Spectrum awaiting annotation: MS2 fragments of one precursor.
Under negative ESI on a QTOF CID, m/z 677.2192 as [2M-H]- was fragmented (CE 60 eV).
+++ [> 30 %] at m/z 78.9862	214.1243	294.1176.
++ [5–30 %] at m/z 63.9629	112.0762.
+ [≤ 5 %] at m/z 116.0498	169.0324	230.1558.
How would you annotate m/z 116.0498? C8H6N-. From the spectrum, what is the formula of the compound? C16H21NO5S. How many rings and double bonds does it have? 7. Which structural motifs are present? carboxylic acid, amide, benzene ring. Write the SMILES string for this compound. CS(=O)(=O)Cc1ccccc1CNC(=O)C1(C(=O)O)CCCC1.
